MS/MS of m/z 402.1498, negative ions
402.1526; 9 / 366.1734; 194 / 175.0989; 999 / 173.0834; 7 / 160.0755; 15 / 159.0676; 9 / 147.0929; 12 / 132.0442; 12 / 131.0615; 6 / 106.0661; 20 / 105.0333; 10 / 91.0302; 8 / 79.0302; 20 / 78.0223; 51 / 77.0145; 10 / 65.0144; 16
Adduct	[M+Cl]-
Neutral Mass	367.1808
Candidate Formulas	C12H23F6N5O (-0.8 ppm), C20H22FN5O (-1.2 ppm), C19H26FNO5 (+2.4 ppm), C16H31Cl2N3O2 (+2.9 ppm); 23 CHNOPSFCl formulas within 5 ppm
Formula	C20H22FN5O
Precursor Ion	C20H22ClFN5O-
Fragments	366.1734 C20H21FN5O-; 175.0989 C9H11N4-; 78.0223 C4H2N2-
Groups	urea; benzene ring; pyridine; aryl fluoride
Smiles	CC(C)c1nnc2ccc(NC(=O)NC3CC(c4cccc(F)c4)C3)cn12
Instrument	Orbitrap ID-X, MSn scans merged into one pseudo-MS2
Collision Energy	merged NCE 20/30/40/60
